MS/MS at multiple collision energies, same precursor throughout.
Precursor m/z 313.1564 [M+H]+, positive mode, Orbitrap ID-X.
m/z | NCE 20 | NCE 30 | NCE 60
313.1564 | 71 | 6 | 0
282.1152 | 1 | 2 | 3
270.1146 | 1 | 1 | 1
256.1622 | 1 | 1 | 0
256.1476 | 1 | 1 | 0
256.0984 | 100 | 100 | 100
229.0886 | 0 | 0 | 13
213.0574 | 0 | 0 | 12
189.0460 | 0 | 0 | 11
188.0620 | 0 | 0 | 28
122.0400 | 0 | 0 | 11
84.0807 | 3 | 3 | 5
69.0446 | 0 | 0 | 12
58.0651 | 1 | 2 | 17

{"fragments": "256.0984 C13H11FN5+, 229.0886 C12H10FN4+, 213.0574 C11H6FN4+, 188.0620 C10H7FN3+, 69.0446 C3H5N2+, 58.0651 C3H8N+", "formula": "C16H17FN6", "smiles": "CN1CCN(c2nc(N)c(C#N)c(-c3ccc(F)cc3)n2)CC1"}
